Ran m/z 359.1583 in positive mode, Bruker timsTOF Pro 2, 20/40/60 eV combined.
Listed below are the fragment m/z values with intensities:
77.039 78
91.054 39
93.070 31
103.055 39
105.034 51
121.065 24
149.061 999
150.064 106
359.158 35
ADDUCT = [M+H]+
FORMULA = C17H21F3N2O3
SMILES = CC(=O)N1CC(NCc2cccc3c2OCCO3)CCC1C(F)(F)F
